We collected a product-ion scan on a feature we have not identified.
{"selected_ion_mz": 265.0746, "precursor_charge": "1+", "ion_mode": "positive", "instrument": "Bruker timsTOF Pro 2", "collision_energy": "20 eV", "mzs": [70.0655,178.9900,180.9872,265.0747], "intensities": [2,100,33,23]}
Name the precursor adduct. [M+H]+
So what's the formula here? C13H13ClN2O2
Tentative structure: NC1CCN(C(=O)c2ccc(Cl)c3occc23)C1
